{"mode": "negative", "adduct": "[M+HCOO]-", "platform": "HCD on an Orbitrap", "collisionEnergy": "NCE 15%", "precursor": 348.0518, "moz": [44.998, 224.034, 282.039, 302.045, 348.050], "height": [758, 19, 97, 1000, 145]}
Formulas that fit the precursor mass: C10H11ClFN5O3 (+0.5 ppm), C11H9N7O2S (-0.8 ppm), C8H18NO7PS (-1.9 ppm), C16H11F2NOS (+2.2 ppm); 27 CHNOPSFCl formulas within 5 ppm
Proposed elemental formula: C10H11ClFN5O3
Assign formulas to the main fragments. 302.045 C10H10ClFN5O3-, 282.039 C10H9ClN5O3-
Assigned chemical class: Purine nucleosides / Purine 2-deoxyribonucleosides
Which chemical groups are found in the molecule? alcohol, imidazole, pyrimidine, aryl chloride
Deduced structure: Nc1nc(Cl)nc2c1ncn2C1OC(CO)C(O)C1F
What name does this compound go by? Clofarabine
